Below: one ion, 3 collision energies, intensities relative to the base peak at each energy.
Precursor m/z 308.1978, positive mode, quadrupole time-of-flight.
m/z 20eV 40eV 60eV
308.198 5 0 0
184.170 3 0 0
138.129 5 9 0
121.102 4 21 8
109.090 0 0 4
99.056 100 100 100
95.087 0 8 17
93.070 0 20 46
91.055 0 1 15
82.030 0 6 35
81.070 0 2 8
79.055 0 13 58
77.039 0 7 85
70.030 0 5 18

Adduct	[M+H]+
Fragments	121.102 C9H13+; 99.056 C4H7N2O+; 95.087 C7H11+; 93.070 C7H9+; 91.055 C7H7+; 82.030 C4H4NO+; 79.055 C6H7+; 77.039 C6H5+
Formula	C16H25N3O3
Smiles	n1occc1CNC(=O)NC1CC(OCC)C12CCCCC2
Name	3-{3-ethoxyspiro[3.5]nonan-1-yl}-1-[(1,2-oxazol-3-yl)methyl]urea
